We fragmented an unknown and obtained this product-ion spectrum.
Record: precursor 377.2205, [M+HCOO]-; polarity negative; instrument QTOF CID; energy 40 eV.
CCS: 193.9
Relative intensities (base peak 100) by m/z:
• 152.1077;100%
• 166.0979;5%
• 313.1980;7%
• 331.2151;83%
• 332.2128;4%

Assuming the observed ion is [M+HCOO]-, M is 377.2205 - 44.9982 = 332.2223 Da.
A 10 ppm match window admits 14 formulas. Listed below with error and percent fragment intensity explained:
C15H29FN4O3 -0.2 ppm, 100%
C11H28N10S +1.2 ppm, 100%
C18H28N4O2 +3.2 ppm, 100%
C13H29ClN8 +5.8 ppm, 100%
C13H26F2N8 -7.7 ppm, 100%
Coverage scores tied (C18H28N4O2, C11H28N10S); formula set to C18H28N4O2 (+3.2 ppm, RDBE 7).
Interpreting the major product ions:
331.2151 C18H27N4O2-, loss of formic acid from the adduct (CH2O2)
166.0979 C8H12N3O-, loss of C11H17NO3
152.1077 C9H14NO-, loss of C10H15N3O3
Q: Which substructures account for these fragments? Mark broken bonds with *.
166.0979 *C1CC(c2nncn2C)CC1O
152.1077 *NC(=O)C1CCC2(CC1)CC2
The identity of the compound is Cn1cnnc1C1CC(O)C(CNC(=O)C2CCC3(CC2)CC3)C1, formula C18H28N4O2.
